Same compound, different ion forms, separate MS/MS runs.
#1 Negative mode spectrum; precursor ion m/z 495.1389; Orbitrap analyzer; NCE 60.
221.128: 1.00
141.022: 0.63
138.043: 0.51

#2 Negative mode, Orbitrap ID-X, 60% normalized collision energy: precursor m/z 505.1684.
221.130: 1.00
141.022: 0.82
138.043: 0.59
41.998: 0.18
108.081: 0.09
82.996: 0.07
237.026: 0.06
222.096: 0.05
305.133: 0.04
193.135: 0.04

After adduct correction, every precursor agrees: 460.1695 from 495.1389 as [M+Cl]-; 460.1702 from 505.1684 as [M+HCOO]-.
Question: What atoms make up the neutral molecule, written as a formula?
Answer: C23H29ClN4O2S
Question: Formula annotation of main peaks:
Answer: from the [M+HCOO]- precursor, 221.130 C12H17N2O2-, 141.022 C6H6ClN2-, 108.081 C7H10N-, 82.996 C4H3S-, 41.998 CNO-
Question: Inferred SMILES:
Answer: Cc1ncc(Cl)cc1NCc1ccc(C(=O)NC(CC2CCCC2)C(=O)NC2CC2)s1
